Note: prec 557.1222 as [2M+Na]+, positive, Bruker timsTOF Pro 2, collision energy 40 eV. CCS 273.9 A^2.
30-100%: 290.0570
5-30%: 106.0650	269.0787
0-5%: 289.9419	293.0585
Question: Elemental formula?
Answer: C13H14ClNO3
Question: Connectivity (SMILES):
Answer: O=C(NC1(C(=O)O)CCCC1)c1ccccc1Cl
